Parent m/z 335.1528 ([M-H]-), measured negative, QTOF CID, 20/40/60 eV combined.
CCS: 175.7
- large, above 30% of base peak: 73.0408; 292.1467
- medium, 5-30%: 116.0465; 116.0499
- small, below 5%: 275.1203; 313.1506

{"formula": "C16H21FN4O3", "groups": "amide, urea, benzene ring, aryl fluoride", "smiles": "NC(=O)C(NC(=O)NCC1(c2ccc(F)cc2)CCCC1)C(N)=O"}
